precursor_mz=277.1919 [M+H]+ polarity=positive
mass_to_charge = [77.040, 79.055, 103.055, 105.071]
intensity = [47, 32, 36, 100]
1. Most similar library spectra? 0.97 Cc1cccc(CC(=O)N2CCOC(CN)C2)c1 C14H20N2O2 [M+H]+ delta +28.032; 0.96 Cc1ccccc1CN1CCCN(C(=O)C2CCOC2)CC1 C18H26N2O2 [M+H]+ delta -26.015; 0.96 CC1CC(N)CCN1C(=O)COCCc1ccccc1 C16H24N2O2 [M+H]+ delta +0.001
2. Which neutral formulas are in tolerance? C9H24N8S (+0.6 ppm), C13H25FN2O3 (-1.1 ppm), C16H24N2O2 (+3.1 ppm), C11H25ClN6 (+6.2 ppm); 8 CHNOPSFCl formulas within 10 ppm
3. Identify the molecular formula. C16H24N2O2
4. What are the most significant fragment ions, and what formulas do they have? 105.071 C8H9+, 103.055 C8H7+, 77.040 C6H5+
5. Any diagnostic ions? 77.040 = phenyl
6. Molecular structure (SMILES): CC(NC(=O)CNC(C)C1CCOC1)c1ccccc1
7. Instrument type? Bruker timsTOF Pro 2
8. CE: 60 eV
9. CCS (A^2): 171.9
